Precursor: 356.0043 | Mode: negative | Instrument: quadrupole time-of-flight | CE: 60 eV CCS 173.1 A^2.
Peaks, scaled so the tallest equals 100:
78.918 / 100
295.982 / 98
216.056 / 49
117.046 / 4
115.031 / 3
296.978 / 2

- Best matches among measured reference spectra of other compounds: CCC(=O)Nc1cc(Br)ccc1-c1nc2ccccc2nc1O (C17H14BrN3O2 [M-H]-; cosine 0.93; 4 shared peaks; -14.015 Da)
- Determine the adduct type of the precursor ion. [M-H]-
- Determine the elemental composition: C16H12BrN3O2
- Any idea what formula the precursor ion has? C16H11BrN3O2-
- Which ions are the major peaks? 295.982 C14H7BrN3-; 216.056 C14H6N3-; 78.918 Br-
- Telltale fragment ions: 78.918 = bromide
- Structure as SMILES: CC(=O)Nc1cc(Br)ccc1-c1nc2ccccc2nc1O
